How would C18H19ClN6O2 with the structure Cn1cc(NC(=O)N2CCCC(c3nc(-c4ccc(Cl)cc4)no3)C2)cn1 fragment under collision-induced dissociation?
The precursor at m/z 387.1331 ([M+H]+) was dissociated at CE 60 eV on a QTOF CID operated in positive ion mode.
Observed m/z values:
high (> 30 %): [111.0002; 124.0511; 151.0062; 165.0218; 179.0012]
mid (5–30 %): [75.0237; 81.0455; 84.0816; 99.0004; 139.0066]
low (≤ 5 %): [96.0562; 138.0106]
